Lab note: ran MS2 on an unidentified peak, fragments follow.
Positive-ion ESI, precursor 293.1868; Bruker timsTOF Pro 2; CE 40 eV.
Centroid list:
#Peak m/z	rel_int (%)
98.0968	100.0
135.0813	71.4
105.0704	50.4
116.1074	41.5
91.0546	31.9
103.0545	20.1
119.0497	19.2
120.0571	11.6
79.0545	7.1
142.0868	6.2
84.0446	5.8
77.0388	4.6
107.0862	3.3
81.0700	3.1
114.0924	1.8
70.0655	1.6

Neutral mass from [M+H]+: 293.1868 - 1.0073 = 292.1795 Da.
Candidates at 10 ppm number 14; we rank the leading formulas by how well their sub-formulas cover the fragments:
C16H24N2O3 +2.8 ppm, 100%
C14H21FN6 -5.6 ppm, 58%
C10H25N6O2P +6.4 ppm, 48%
C9H21FN8O2 +8.1 ppm, 48%
Note: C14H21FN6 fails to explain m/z 135.0813, but C16H24N2O3 accounts for it as C9H11O+.
Most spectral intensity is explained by C16H24N2O3; it sits at +2.8 ppm with RDBE 6.
Fragment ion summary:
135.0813 C9H11O+, loss of C7H14N2O2
120.0571 C8H8O+, loss of C8H17N2O2
119.0497 C8H7O+, loss of C8H18N2O2
116.1074 C6H14NO+, loss of C10H11NO2
105.0704 C8H9+, loss of C8H16N2O3
103.0545 C8H7+, loss of C8H18N2O3
98.0968 C6H12N+, loss of C10H13NO3
91.0546 C7H7+, loss of C9H18N2O3; benzyl/tropylium
79.0545 C6H7+, loss of C10H18N2O3
Observed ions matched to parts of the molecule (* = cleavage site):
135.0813 *Cc1ccc(COC)cc1
120.0571 *c1ccc(COC)cc1
119.0497 *c1ccc(COC)cc1
116.1074 *N1CC(C)OC(C)C1
This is N-{[4-(methoxymethyl)phenyl]methyl}-2,6-dimethylmorpholine-4-carboxamide (C16H24N2O3): N1(C(=O)NCc2ccc(COC)cc2)CC(C)OC(C)C1
